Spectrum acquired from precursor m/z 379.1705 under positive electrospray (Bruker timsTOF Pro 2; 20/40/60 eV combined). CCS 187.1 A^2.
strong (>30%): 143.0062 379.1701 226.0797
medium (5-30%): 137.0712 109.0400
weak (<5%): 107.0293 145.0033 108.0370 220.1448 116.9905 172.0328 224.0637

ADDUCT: [M+H]+
FORMULA: C19H24ClFN4O
NAME: N-{1-[(2-chloro-6-fluorophenyl)methyl]piperidin-4-yl}-1-ethyl-3-methyl-1H-pyrazole-5-carboxamide
SMILES: CCn1nc(C)cc1C(=O)NC1CCN(Cc2c(F)cccc2Cl)CC1
